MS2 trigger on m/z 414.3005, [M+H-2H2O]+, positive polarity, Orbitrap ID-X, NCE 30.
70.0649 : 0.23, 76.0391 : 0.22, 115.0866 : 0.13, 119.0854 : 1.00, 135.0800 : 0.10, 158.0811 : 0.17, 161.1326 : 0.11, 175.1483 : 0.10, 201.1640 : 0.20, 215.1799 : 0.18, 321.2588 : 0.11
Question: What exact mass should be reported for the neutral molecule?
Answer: 449.3141
Question: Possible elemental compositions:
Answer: C26H43NO5 (+0.5 ppm), C27H47NS2 (-1.4 ppm), C23H44FNO6 (-2.0 ppm); 14 CHNOPSFCl formulas within 5 ppm
Question: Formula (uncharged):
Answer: C26H43NO5
Question: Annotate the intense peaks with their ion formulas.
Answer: 215.1799 C16H23+; 201.1640 C15H21+; 119.0854 C9H11+; 76.0391 C2H6NO2+; 70.0649 C4H8N+
Question: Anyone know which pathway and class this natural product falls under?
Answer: Terpenoids; Steroids; Cholane steroids
Question: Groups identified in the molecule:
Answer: carboxylic acid; amide; alcohol; steroid-type tetracycle
Question: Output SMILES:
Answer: CC(CCC(=O)NCC(=O)O)C1CCC2C3C(O)CC4CC(O)CCC4(C)C3CCC12C
Question: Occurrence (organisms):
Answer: Homo sapiens
